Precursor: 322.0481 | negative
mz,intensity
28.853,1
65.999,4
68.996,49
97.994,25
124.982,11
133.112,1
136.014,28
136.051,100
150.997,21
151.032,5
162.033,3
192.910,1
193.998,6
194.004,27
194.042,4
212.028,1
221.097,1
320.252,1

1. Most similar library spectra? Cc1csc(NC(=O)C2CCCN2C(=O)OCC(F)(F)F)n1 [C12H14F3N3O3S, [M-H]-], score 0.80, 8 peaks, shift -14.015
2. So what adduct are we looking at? [M-H]-
3. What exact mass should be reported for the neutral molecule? 323.0551
4. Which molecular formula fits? C11H12F3N3O3S
5. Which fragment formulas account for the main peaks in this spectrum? 150.997 C6H3N2OS-, 68.996 CF3-
6. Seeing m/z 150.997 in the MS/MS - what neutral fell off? C5H8F3NO2
7. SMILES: C1CCC(C(=O)Nc2nccs2)N1C(=O)OCC(F)(F)F
8. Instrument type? Bruker timsTOF Pro 2
9. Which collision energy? 60 eV
10. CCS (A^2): 231.8
